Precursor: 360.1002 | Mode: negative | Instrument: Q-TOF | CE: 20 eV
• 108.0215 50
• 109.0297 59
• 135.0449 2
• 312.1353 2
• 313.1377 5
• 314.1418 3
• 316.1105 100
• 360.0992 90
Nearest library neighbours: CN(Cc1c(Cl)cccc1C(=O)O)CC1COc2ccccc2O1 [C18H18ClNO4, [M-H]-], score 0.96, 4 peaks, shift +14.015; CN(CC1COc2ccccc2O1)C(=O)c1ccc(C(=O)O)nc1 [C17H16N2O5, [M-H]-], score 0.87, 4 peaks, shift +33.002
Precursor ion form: [M-H]-
What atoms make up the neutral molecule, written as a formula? C19H20ClNO4
Fragment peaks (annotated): 316.1105 C18H19ClNO2-, 109.0297 C6H5O2-
What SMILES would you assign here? CCN(Cc1c(Cl)cccc1C(=O)O)CC1COc2ccccc2O1
Compound: 3-chloro-2-({[(2,3-dihydro-1,4-benzodioxin-2-yl)methyl](ethyl)amino}methyl)benzoic acid
